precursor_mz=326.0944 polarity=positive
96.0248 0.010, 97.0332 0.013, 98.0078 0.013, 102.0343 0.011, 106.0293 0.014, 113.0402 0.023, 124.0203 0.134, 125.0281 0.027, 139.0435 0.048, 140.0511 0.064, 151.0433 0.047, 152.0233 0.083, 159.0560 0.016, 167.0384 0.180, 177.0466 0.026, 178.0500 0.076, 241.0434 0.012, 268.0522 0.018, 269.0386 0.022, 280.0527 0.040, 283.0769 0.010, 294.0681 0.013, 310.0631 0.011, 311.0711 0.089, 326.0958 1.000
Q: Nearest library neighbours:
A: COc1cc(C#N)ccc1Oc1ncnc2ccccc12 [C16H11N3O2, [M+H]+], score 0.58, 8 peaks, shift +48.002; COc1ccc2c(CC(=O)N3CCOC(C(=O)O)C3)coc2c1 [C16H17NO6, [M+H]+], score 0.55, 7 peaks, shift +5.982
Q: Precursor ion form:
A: [M+H]+
Q: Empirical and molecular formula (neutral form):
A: C17H12FN3O3
Q: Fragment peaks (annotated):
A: 311.0711 C16H10FN3O3+; 280.0527 C15H7FN3O2+
Q: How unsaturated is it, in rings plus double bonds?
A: 13
Q: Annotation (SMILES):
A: COc1cc(C#N)ccc1Oc1ncnc2cc(F)c(OC)cc12
Q: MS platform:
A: Bruker timsTOF Pro 2
Q: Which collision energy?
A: 20/40/60 eV combined
Q: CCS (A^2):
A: 179.1
